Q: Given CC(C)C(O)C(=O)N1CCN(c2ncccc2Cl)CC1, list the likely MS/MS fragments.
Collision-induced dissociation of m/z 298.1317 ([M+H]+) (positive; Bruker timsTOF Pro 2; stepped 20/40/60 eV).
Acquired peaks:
111.9956 : 13%
119.0612 : 6%
128.0268 : 6%
129.0220 : 6%
153.0219 : 4%
155.0381 : 100%
181.0533 : 4%
182.0492 : 3%
198.0800 : 88%
224.0590 : 12%
252.1271 : 2%
280.1220 : 3%
298.1328 : 51%
